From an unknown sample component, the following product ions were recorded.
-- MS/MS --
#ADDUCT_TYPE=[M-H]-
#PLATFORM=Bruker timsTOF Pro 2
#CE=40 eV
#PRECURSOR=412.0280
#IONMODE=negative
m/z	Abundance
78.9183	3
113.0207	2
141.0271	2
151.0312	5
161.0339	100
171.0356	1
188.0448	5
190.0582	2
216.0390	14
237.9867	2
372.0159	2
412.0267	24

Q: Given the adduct [M-H]-, what is the neutral mass? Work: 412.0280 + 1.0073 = 413.0353 Da.
Elemental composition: C17H15BrF3N3O, +0.5 ppm, RDBE 10.
Top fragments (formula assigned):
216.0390 C8H5F3N3O-, loss of C9H9Br
188.0448 C7H5F3N3-, loss of C10H9BrO
161.0339 C6H4F3N2-, loss of C11H10BrNO
78.9183 Br-, loss of C17H14F3N3O; bromide
The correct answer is 5-[1-(4-bromophenyl)cyclopropanecarbonyl]-3-(trifluoromethyl)-1H,4H,5H,6H,7H-pyrazolo[4,3-c]pyridine, C17H15BrF3N3O, SMILES FC(F)(F)c1n[nH]c2c1CN(C(=O)C1(c3ccc(Br)cc3)CC1)CC2.
